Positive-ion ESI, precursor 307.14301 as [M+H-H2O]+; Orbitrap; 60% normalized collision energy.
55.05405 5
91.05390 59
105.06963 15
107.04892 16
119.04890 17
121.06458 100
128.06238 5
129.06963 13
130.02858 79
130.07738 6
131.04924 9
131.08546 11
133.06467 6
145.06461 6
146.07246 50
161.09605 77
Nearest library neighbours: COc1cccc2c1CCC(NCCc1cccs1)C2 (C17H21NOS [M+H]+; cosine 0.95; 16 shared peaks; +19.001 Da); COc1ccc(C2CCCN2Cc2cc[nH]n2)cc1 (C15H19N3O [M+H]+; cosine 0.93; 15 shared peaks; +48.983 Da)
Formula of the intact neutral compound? C19H20N2O3
What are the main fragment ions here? 161.09605 C11H13O+, 146.07246 C10H10O+, 130.02858 C8H4NO+, 121.06458 C8H9O+, 119.04890 C8H7O+, 107.04892 C7H7O+, 105.06963 C8H9+, 91.05390 C7H7+
Best-matching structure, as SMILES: OC(C)(CNC(=O)c1cccc(C#N)c1)Cc1ccc(OC)cc1
